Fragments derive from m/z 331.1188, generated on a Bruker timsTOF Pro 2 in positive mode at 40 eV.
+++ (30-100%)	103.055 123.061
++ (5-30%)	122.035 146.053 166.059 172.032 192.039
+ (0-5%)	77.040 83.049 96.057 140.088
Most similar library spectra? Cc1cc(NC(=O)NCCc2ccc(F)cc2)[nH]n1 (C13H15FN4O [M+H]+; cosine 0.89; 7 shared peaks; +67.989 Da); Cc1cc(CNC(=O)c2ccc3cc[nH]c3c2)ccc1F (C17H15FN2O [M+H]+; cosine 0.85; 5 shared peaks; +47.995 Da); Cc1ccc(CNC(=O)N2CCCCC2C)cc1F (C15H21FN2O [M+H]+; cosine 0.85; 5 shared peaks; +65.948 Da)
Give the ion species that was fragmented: [M+H]+
Candidate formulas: C14H14F4N4O (+3.5 ppm), C19H19FO2S (+7.7 ppm), C11H23FN2O4S2 (+9.7 ppm); 65 CHNOPSFCl formulas within 10 ppm
Formula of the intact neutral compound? C14H14F4N4O
Write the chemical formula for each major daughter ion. 192.039 C6H5F3N3O+; 172.032 C6H4F2N3O+; 166.059 C5H7F3N3+; 123.061 C8H8F+; 122.035 C5H4N3O+
Q: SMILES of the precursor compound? O=C(NCCc1cccc(F)c1)Nc1ccn(CC(F)(F)F)n1
